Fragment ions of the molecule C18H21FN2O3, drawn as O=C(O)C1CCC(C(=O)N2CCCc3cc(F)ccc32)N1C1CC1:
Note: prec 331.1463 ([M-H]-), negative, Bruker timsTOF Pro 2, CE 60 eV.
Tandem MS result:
TALL (30-100%): 146.041 [C9H5FN-], 148.056 [C9H7FN-]. MEDIUM (5-30%): 126.035, 150.071 [C9H9FN-]. SHORT (0-5%): 80.051 [C5H6N-], 93.034 [C6H5O-], 112.038, 150.067 [C9H10O2-].
Collision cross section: 200.9
